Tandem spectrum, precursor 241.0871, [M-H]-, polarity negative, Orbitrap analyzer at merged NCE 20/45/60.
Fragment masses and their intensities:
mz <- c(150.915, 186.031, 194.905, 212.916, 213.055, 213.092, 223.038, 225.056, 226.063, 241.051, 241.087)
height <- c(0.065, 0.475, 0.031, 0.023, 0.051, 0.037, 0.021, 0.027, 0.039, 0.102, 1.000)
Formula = C15H14O3
Name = lapachol
Smiles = CC(C)=CCC1=C(O)c2ccccc2C(=O)C1=O
